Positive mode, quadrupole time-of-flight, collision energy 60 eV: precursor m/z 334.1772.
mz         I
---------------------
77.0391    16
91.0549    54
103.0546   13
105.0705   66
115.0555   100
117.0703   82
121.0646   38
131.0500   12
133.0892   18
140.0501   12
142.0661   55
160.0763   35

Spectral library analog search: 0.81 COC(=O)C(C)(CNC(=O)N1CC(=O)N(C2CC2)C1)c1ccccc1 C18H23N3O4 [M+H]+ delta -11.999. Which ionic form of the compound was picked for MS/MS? [M+H]+. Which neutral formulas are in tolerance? C12H26F3N3O2S (+0.4 ppm), C18H19N7 (-0.8 ppm), C17H23N3O4 (+3.2 ppm); 33 CHNOPSFCl formulas within 10 ppm. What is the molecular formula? C17H23N3O4. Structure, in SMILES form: CCN1CN(C(=O)NCC(C)(C(=O)OC)c2ccccc2)CC1=O. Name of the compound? methyl 3-[(3-ethyl-4-oxoimidazolidine-1-carbonyl)amino]-2-methyl-2-phenylpropanoate.
